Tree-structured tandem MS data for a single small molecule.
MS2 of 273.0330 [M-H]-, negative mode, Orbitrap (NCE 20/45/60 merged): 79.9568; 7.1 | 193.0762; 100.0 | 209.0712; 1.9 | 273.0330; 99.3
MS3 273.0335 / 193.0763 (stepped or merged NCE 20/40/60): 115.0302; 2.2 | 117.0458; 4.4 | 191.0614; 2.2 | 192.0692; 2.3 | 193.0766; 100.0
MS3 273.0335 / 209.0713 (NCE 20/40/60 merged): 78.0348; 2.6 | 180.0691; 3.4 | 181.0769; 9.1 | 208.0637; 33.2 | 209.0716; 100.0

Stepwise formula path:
C13H9N2O3S-, minus O3S gives C13H9N2-
1. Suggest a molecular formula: C13H10N2O3S
2. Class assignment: Organoheterocyclic compounds > Benzimidazoles > Phenylbenzimidazoles
3. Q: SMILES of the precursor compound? O=S(=O)(O)c1ccc2nc(-c3ccccc3)[nH]c2c1
4. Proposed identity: Ensulizole
